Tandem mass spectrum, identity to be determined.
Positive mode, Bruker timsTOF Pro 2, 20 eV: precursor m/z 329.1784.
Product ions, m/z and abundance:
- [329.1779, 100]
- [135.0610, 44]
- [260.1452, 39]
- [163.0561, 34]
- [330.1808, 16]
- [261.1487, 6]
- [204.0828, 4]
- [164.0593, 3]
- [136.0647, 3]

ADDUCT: [M+H]+
FORMULA: C18H21FN4O
NAME: 1-[1-(3-fluorophenyl)cyclopropanecarbonyl]-3-[(1H-1,2,4-triazol-1-yl)methyl]piperidine
SMILES: O=C(N1CCCC(Cn2cncn2)C1)C1(c2cccc(F)c2)CC1
